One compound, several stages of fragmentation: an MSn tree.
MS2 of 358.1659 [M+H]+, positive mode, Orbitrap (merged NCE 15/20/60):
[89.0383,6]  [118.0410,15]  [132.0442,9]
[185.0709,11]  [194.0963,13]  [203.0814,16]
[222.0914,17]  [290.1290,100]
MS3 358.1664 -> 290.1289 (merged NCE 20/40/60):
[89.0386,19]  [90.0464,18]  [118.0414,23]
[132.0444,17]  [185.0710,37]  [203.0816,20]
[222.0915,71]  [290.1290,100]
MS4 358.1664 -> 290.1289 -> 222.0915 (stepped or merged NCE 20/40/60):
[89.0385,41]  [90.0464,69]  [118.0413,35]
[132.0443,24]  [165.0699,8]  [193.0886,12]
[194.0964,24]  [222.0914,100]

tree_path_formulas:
C21H20N5O+ -(C3H4N2)-> C18H16N3O+ -(C3H4N2)-> C15H12NO+
FORMULA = C21H19N5O
SMILES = O=C(Nc1ccc(Cn2ccnc2)cc1)c1cccc(Cn2ccnc2)c1
